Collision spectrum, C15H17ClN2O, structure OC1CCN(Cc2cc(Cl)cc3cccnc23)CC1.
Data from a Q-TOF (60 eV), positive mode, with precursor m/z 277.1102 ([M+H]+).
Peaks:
strong (>30%): 141.058
medium (5-30%): 114.047 140.050 176.027
weak (<5%): 149.016
Ion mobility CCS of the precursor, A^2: 160.6
